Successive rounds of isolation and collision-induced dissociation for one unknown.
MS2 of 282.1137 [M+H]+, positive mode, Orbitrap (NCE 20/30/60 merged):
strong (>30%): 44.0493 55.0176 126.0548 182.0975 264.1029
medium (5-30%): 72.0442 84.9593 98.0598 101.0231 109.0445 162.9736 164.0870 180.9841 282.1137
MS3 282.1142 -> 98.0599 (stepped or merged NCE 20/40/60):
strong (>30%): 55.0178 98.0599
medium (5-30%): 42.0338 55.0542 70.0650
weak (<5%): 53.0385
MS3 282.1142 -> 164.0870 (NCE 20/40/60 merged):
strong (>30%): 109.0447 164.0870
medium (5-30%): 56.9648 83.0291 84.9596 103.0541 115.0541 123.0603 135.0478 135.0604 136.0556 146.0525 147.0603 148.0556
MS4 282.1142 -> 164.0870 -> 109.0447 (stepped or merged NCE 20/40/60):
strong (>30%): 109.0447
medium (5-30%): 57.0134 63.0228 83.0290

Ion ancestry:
C14H17FNO4+ -(C9H9FO3)-> C5H8NO+
C14H17FNO4+ -(C4H6O4)-> C10H11FN+ -(C3H5N)-> C7H6F+
Question: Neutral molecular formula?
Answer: C14H16FNO4
Question: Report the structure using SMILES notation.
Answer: O=C(O)CCC(=O)N1CCOC(c2ccc(F)cc2)C1
